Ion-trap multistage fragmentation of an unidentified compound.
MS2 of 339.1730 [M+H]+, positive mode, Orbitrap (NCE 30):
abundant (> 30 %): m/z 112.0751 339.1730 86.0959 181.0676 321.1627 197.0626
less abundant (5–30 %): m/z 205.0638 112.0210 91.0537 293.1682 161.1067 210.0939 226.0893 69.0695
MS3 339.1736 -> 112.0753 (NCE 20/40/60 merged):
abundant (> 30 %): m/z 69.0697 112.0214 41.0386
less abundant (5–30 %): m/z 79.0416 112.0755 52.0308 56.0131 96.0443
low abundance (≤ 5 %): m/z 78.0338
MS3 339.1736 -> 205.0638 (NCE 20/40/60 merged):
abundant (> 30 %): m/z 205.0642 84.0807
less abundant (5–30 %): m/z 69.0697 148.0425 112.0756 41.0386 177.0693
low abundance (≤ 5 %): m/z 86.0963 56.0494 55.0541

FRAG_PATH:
C17H27N2O3S+ -(C11H17NO2S)-> C6H10NO+
C17H27N2O3S+ -(C10H14)-> C7H13N2O3S+
Molecular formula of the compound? C17H26N2O3S
2D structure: CC(C)(C)c1ccc(S(=O)(=O)NCC(=O)N2CCCCC2)cc1
